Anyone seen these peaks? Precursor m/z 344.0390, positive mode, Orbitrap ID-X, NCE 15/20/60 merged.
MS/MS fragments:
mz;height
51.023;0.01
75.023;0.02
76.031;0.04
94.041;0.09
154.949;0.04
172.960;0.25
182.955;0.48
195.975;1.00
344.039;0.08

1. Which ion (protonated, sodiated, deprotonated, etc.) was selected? [M+H]+
2. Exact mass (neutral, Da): 343.0320
3. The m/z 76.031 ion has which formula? C6H4+
4. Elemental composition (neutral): C16H14BrN3O
5. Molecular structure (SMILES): CC(=Nn1c(C)cc(C)c(C#N)c1=O)c1ccc(Br)cc1
